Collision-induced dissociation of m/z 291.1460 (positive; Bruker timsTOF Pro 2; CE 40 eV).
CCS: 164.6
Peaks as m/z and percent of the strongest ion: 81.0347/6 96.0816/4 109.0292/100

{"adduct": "[M+H]+", "neutral_mass": "290.1379", "candidate_formulas": "C14H18N4O3 (+2.9 ppm), C14H26O2S2 (+4.5 ppm), C9H19ClN8O (+5.8 ppm), C9H16F2N8O (-9.6 ppm); 19 CHNOPSFCl formulas within 10 ppm", "formula": "C14H18N4O3", "fragments": "109.0292 C6H5O2+; 96.0816 C6H10N+; 81.0347 C5H5O+", "name": "1-(5-methylfuran-3-carbonyl)-3-[(1H-1,2,3-triazol-1-yl)methyl]piperidin-3-ol", "smiles": "Cc1cc(C(=O)N2CCCC(O)(Cn3ccnn3)C2)co1"}
